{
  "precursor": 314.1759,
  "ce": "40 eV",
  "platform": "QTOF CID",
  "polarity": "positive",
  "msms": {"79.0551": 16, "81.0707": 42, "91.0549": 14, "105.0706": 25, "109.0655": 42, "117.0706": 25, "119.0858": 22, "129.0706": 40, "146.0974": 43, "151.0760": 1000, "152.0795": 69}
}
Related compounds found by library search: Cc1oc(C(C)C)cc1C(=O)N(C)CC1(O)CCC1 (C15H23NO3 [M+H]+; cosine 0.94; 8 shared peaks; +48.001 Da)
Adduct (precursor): [M+H]+
Formula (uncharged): C19H23NO3
Name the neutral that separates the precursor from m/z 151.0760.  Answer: C10H13NO
Double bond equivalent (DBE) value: 9
Functional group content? amide, alcohol, benzene ring, furan
What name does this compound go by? {2-[2-methyl-5-(propan-2-yl)furan-3-carbonyl]-1,2,3,4-tetrahydroisoquinolin-1-yl}methanol
Can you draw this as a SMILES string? Cc1oc(C(C)C)cc1C(=O)N1CCc2ccccc2C1CO
